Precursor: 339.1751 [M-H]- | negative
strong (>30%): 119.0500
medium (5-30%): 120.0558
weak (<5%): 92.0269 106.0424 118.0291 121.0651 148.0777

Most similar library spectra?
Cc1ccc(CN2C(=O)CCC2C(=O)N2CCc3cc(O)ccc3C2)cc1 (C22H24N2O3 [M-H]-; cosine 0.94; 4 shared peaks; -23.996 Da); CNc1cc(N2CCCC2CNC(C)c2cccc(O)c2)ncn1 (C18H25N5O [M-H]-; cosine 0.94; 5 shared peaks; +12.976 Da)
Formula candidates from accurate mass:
C17H28N2O3S (+0.9 ppm), C15H33O4PS (-3.9 ppm), C12H26ClFN6O2 (+10.0 ppm); 40 CHNOPSFCl formulas within 10 ppm
What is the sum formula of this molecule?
C17H28N2O3S
Precursor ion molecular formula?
C17H27N2O3S-
Annotation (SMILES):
CCN(CC1CCCN(S(C)(=O)=O)C1)C(C)c1cccc(O)c1
Instrument:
Bruker timsTOF Pro 2
Collision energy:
60 eV
CCS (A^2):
189.6
